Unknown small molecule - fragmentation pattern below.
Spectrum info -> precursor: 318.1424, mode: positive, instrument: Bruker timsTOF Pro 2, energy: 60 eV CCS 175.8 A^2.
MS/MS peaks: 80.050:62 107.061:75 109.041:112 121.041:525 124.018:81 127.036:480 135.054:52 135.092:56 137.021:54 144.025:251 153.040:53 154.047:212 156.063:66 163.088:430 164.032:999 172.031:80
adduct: [M+H]+
formula: C17H17F2N3O
smiles: CC1CCn2ncc(C(=O)N3CCc4cc(F)c(F)cc43)c2C1
